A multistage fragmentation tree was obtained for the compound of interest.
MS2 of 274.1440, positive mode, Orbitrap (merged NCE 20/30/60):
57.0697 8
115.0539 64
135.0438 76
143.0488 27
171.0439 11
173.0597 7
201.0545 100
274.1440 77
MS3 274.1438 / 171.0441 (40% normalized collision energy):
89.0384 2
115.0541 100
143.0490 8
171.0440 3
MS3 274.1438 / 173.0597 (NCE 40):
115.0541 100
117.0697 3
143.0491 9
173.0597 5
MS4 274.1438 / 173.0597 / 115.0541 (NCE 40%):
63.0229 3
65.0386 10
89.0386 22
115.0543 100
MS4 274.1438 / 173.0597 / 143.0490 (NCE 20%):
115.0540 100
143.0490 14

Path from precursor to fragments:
C16H20NO3+, minus C5H13NO gives C11H7O2+
C16H20NO3+, minus C5H11NO gives C11H9O2+, minus C2H2O2 gives C9H7+
C16H20NO3+, minus C5H11NO gives C11H9O2+, minus CH2O gives C10H7O+
1. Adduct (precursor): [M+H]+
2. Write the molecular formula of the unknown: C16H19NO3
3. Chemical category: Benzodioxoles
4. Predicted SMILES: CC(C)CNC(=O)C=CC=Cc1ccc2c(c1)OCO2
5. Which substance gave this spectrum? Piperlonguminine
